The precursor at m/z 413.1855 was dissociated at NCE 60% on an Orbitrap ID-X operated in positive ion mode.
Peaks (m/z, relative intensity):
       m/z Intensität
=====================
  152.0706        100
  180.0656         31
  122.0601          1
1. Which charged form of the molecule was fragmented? [M+H]+
2. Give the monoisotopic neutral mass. 412.1780
3. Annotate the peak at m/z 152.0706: C8H10NO2+
4. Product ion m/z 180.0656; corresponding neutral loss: C9H19N3O2S
5. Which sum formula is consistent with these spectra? C18H28N4O5S
6. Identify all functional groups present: amide; sulfonamide; pyridine; pyrrolidine
7. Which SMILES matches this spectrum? c1(OCC(=O)N2CCCN(S(=O)(=O)N3CCCC3)CC2)cn(C)c(C)cc1=O
